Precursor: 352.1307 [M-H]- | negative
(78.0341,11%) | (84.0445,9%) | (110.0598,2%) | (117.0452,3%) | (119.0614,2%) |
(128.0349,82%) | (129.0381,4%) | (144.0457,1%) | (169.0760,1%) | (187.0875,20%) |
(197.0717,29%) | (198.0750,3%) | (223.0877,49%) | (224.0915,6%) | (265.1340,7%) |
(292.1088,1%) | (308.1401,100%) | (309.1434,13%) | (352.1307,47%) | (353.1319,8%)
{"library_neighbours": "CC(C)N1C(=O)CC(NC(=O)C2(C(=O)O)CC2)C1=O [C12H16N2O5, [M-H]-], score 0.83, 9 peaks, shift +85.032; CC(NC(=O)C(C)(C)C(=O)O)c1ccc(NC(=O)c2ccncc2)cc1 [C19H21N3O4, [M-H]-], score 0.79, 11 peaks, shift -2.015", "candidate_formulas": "C19H19N3O4 (+1.2 ppm), C18H24ClNO4 (-4.0 ppm), C20H20FN3S (+5.0 ppm); 68 CHNOPSFCl formulas within 10 ppm", "formula": "C19H19N3O4", "fragments": "308.1401 C18H18N3O2-, 223.0877 C14H11N2O-, 197.0717 C12H9N2O-, 187.0875 C11H11N2O-, 128.0349 C5H6NO3-", "groups": "carboxylic acid; amide; benzene ring; pyridine", "smiles": "CC(NC(=O)C1(C(=O)O)CC1)c1ccc(NC(=O)c2ccncc2)cc1", "name": "1-({1-[4-(pyridine-4-amido)phenyl]ethyl}carbamoyl)cyclopropane-1-carboxylic acid", "instrument": "Bruker timsTOF Pro 2", "collision_energy": "20/40/60 eV combined", "ccs": "199.8"}
